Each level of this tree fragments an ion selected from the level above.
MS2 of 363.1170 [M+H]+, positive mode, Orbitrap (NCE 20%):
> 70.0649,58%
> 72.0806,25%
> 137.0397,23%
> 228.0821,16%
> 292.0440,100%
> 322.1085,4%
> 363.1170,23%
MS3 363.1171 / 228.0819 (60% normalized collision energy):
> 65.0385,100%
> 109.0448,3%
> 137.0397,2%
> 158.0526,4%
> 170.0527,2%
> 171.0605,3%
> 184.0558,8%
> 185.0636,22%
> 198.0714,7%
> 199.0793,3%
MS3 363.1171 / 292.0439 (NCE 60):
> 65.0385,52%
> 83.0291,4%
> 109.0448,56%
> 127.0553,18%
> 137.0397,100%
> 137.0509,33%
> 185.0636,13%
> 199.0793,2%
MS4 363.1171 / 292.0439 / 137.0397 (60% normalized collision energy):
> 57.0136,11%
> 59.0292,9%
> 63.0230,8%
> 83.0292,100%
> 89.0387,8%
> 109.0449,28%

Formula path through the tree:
C18H20FN2O3S+, minus C4H9NO2S gives C14H11FNO+
C18H20FN2O3S+, minus C4H9N gives C14H11FNO3S+, minus C6H5NO2S gives C8H6FO+
Predicted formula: C18H19FN2O3S. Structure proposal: Cc1cc(C(=O)Nc2ccc(S(=O)(=O)N3CCCC3)cc2)ccc1F. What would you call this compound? 4-fluoro-3-methyl-N-[4-(pyrrolidine-1-sulfonyl)phenyl]benzamide.
